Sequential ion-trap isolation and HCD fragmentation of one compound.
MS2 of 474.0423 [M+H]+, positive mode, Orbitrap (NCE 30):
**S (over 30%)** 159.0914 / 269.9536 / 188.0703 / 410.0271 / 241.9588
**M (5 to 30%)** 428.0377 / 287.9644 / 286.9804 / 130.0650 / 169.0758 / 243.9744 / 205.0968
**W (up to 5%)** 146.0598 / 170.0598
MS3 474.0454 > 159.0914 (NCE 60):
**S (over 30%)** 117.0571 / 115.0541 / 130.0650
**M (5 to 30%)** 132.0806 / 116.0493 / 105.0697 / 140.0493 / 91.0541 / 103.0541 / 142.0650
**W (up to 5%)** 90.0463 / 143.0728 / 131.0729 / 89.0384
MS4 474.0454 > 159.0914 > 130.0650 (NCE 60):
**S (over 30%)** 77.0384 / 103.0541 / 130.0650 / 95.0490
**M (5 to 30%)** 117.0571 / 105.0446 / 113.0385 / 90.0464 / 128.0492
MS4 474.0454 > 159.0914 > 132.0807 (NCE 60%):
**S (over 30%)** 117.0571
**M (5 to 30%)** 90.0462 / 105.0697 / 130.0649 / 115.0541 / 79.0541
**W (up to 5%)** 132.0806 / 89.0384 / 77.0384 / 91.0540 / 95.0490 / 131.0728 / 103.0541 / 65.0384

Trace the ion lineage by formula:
C22H18Cl2N3O3S+ -(C12H7Cl2NO3S)-> C10H11N2+ -(CH3N)-> C9H8N+
C22H18Cl2N3O3S+ -(C12H7Cl2NO3S)-> C10H11N2+ -(CHN)-> C9H10N+
Formula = C22H17Cl2N3O3S
Smiles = O=C(Cc1csc(-c2c(Cl)cccc2Cl)n1)NC(Cc1c[nH]c2ccccc12)C(=O)O
